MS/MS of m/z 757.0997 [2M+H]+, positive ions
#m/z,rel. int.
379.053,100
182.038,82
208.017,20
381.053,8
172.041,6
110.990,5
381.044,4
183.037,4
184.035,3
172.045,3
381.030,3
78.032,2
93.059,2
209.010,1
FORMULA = C15H14N4O4S2
PRECURSOR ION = C30H29N8O8S4+
FRAGMENTS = 208.017 C8H6N3O2S+, 182.038 C7H8N3OS+, 110.990 C5H3OS+
RDBE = 11
SMILES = CS(=O)(=O)c1cccc(NC(=O)NCc2noc(-c3cccs3)n2)c1
INSTRUMENT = Bruker timsTOF Pro 2
COLLISION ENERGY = stepped 20/40/60 eV
CCS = 246.0
